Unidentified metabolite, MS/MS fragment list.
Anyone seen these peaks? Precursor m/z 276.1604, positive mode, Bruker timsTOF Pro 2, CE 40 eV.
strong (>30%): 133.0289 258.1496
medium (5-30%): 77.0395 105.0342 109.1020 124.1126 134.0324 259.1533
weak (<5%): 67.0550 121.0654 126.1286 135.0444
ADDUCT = [M+H]+
NEUTRAL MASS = 275.1521
PRECURSOR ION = C16H22NO3+
FRAGMENTS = 258.1496 C16H20NO2+, 135.0444 C8H7O2+, 133.0289 C8H5O2+, 124.1126 C8H14N+, 109.1020 C8H13+, 105.0342 C7H5O+, 77.0395 C6H5+, 67.0550 C5H7+
NEUTRAL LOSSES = H2O (water) to 258.1496
DIAGNOSTIC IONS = 105.0342 = benzoyl; 77.0395 = phenyl
FORMULA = C16H21NO3
RDBE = 7
GROUPS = amide, phenol, alcohol, benzene ring, piperidine
SMILES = O=C(c1ccc(O)c(CO)c1)N1CC2CCCC(C2)C1
